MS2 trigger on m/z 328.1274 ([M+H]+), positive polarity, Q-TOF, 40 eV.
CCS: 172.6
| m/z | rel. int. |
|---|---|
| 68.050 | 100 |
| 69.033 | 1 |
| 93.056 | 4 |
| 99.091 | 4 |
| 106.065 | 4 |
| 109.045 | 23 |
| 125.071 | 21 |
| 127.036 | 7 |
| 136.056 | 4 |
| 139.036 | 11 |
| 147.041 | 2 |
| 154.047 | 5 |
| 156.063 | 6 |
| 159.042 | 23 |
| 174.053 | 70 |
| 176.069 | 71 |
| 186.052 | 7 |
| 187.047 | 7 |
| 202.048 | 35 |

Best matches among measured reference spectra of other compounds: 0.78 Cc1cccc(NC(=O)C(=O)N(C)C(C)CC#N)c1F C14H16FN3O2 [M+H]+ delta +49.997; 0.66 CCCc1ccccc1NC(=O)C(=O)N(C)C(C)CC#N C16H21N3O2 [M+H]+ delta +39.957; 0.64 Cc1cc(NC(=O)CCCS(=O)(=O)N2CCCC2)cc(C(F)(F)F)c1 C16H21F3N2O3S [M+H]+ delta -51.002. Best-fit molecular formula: C15H16F3N3O2. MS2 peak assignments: 202.048 C9H7F3NO+, 176.069 C8H9F3N+, 174.053 C8H7F3N+, 159.042 C8H6F3+, 68.050 C4H6N+. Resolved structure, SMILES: c1(NC(=O)C(=O)N(C)C(C)CC#N)cccc(CC(F)(F)F)c1.
